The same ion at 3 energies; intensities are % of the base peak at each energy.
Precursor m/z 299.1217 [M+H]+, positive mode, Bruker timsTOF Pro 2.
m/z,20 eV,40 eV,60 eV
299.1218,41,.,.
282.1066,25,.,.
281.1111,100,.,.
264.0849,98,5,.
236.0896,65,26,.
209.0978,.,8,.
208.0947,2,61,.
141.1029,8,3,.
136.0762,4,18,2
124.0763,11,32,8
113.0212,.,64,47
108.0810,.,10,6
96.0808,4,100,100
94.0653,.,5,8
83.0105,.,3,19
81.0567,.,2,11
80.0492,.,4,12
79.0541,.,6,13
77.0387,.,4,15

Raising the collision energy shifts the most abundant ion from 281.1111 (C11H16F3N2O3+) to 96.0808 (C6H10N+).
1. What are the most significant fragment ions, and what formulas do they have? 281.1111 C11H16F3N2O3+; 264.0849 C11H13F3NO3+; 236.0896 C10H13F3NO2+; 208.0947 C9H13F3NO+; 136.0762 C8H10NO+; 113.0212 C3H4F3O+; 96.0808 C6H10N+; 83.0105 C2H2F3+
2. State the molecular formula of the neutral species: C11H17F3N2O4
3. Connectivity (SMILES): NC(=O)CC1(O)CCCN(C(=O)COCC(F)(F)F)C1
